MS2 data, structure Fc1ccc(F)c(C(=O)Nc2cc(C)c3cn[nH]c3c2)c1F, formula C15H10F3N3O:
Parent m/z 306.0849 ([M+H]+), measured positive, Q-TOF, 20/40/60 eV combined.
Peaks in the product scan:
```
77.039 3.9 [C6H5+]
81.014 9.8
104.050 8.0
131.011 35.8 [C6H2F3+]
131.061 4.7
134.048 3.0
147.079 3.8
149.072 11.9
158.022 3.3 [C7H3F3N+]
159.006 86.3 [C7H2F3O+]
288.074 6.7 [C15H9F3N3+]
306.086 100.0 [C15H11F3N3O+]
```
Ion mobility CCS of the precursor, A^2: 171.8
